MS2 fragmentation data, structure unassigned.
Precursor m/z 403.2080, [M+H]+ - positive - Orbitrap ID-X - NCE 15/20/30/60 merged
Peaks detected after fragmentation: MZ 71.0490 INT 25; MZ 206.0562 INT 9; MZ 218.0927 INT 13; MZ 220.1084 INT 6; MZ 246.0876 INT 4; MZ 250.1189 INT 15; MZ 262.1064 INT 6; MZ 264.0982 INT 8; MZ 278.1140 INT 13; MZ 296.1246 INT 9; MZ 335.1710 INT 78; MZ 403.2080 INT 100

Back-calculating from [M+H]+, 403.2080 - 1.0073 yields a neutral mass of 402.2007 Da.
Q: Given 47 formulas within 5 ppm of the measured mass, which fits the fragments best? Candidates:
C13H27N10O3P +0.5 ppm, 89%
C17H28F2N6OS -1.5 ppm, 95%
C19H26N6O4 -2.1 ppm, 95%
Coverage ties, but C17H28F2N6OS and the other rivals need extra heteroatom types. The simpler C19H26N6O4 is right (-2.1 ppm; RDBE 10).
Assigned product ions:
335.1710 C16H23N4O4+, loss of C3H4N2
278.1140 C13H16N3O4+, loss of C6H11N3
264.0982 C12H14N3O4+, loss of C7H13N3
250.1189 C12H16N3O3+, loss of C7H11N3O
218.0927 C11H12N3O2+, loss of C8H15N3O2
206.0562 C9H8N3O3+, loss of C10H19N3O
71.0490 C4H7O+, loss of C15H20N6O3
Substructures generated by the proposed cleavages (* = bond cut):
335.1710 *CCCNC(=O)c1cc2c(=O)n(C)c(=O)n(C)c2n1CCCOC
278.1140 *C(=O)c1cc2c(=O)n(C)c(=O)n(C)c2n1CCCOC
250.1189 *c1cc2c(=O)n(C)c(=O)n(C)c2n1CCCOC
218.0927 *CCCn1c(*)cc2c(=O)n(C)c(=O)n(C)c21
Match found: C19H26N6O4 / n1ccn(CCCNC(=O)c2cc3c(=O)n(C)c(=O)n(C)c3n2CCCOC)c1
Remember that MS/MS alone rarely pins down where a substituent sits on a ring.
